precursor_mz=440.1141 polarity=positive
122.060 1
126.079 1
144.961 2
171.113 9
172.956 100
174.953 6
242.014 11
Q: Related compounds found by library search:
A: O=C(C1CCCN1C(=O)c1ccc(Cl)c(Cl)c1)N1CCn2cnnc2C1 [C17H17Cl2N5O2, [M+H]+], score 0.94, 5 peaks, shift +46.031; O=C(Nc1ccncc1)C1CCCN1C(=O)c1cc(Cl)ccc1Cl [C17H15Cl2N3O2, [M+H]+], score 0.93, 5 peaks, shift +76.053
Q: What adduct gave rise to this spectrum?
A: [M+H]+
Q: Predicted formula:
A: C20H23Cl2N3O4
Q: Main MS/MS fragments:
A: 242.014 C11H10Cl2NO+; 172.956 C7H3Cl2O+; 171.113 C8H15N2O2+
Q: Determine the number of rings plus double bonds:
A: 10
Q: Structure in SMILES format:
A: COCC1(c2noc(C3CCCN3C(=O)c3cc(Cl)cc(Cl)c3)n2)CCOCC1
Q: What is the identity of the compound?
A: 5-[1-(3,5-dichlorobenzoyl)pyrrolidin-2-yl]-3-[4-(methoxymethyl)oxan-4-yl]-1,2,4-oxadiazole
Q: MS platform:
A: Bruker timsTOF Pro 2
Q: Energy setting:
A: 40 eV
Q: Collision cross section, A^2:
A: 204.6
